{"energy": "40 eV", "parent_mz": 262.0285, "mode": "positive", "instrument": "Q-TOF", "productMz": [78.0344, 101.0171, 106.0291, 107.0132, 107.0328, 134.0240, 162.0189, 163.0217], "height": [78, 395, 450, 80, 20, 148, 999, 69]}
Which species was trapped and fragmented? [M+H]+. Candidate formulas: C11H7N3O3S (+1.6 ppm), C8H5F2N3O5 (+5.7 ppm), C11H7F4NS (-8.8 ppm); 36 CHNOPSFCl formulas within 10 ppm. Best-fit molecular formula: C11H7N3O3S. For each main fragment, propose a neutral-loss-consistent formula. 162.0189 C8H4NO3+, 106.0291 C6H4NO+, 101.0171 C3H5N2S+. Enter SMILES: c1(=O)[nH]c2cccc(C(=O)Nc3nccs3)c2o1.
